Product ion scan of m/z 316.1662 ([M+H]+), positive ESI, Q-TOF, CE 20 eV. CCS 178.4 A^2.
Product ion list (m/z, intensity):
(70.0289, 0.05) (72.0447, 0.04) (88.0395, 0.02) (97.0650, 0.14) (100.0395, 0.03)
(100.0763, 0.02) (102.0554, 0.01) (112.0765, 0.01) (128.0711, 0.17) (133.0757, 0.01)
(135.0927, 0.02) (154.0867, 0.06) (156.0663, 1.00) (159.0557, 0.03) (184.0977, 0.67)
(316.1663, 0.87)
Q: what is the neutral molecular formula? C17H21N3O3. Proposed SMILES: Cc1ccc(-c2noc(N3CCOC4(CCOCC4)C3)n2)cc1. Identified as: 4-[3-(4-methylphenyl)-1,2,4-oxadiazol-5-yl]-1,9-dioxa-4-azaspiro[5.5]undecane.
